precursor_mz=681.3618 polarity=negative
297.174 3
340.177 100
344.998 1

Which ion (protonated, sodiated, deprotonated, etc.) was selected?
[2M-H]-
Which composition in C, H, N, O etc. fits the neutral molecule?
C18H23N5O2
Any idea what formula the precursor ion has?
C36H45N10O4-
Fragment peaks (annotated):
340.177 C18H22N5O2-
Assigned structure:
NC(=O)c1cc(C2CCCN(C(=O)c3ccc(C(C)C)nc3)C2)n[nH]1
MS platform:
Bruker timsTOF Pro 2
Energy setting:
60 eV
Collision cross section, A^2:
264.2
